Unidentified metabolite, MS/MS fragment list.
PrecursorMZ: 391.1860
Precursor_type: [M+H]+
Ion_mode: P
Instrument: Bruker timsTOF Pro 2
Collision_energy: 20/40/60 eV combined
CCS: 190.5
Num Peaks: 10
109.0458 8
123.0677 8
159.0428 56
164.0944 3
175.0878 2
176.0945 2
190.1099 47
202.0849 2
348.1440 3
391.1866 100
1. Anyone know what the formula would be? C19H21F3N6
2. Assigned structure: CCc1cc(N2CCN(Cc3cccc(C(F)(F)F)c3)CC2)n2ncnc2n1
